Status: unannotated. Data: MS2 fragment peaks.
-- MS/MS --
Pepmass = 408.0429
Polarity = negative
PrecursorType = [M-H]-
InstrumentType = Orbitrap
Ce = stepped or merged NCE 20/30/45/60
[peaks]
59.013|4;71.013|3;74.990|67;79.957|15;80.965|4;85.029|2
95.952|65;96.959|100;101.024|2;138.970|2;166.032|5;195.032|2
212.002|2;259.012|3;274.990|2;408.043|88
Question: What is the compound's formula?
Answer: C14H19NO9S2
Question: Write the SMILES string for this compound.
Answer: OCC1OC(SC(Cc2ccccc2)=NOS(=O)(=O)O)C(O)C(O)C1O
Question: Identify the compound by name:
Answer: Glucotropaeolin
